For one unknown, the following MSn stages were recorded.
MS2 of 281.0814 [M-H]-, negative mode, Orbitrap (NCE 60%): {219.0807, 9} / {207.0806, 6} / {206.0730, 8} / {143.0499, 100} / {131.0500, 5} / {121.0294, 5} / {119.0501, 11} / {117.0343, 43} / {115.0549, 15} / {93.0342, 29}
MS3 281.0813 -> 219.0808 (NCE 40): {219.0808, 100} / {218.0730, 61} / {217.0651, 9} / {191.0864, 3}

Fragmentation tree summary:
C17H13O4- -(CH2O3)-> C16H11O-
1. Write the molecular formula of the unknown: C17H14O4
2. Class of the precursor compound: Benzenoids > Phenols > 1-hydroxy-2-unsubstituted benzenoids
3. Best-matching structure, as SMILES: O=C1OC(c2ccc(O)cc2)C(O)=C1Cc1ccccc1
